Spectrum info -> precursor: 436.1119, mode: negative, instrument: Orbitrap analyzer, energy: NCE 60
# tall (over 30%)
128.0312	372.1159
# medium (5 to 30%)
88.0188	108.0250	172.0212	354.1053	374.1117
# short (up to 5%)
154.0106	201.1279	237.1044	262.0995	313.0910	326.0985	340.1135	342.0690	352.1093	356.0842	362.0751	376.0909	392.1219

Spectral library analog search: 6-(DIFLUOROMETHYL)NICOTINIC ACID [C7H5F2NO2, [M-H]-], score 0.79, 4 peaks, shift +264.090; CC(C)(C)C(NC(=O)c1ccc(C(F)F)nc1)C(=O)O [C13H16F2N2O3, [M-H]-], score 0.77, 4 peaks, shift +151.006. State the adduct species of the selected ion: [M-H]-. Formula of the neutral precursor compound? C22H22ClF2NO4. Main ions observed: 372.1159 C21H20ClFNO2-, 354.1053 C21H18ClFNO-, 172.0212 C7H4F2NO2-, 128.0312 C6H4F2N-, 108.0250 C6H3FN-. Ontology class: Benzene and substituted derivatives / Anilides. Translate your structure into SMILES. CC1(C)CCC(C)(C)c2c1cc(C(=O)Nc1cc(F)c(C(=O)O)c(F)c1)c(O)c2Cl.
